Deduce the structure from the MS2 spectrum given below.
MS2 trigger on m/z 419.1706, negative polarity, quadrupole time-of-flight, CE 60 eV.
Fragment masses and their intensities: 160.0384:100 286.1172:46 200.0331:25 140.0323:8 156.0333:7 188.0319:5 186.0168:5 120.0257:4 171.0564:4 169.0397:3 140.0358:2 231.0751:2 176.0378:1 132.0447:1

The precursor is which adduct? [M-H]-
Molecular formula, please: C21H23F3N4O2
What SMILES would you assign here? O=C(CN1CCN(C(=O)NCc2ccccc2)CC1)Nc1ccccc1C(F)(F)F
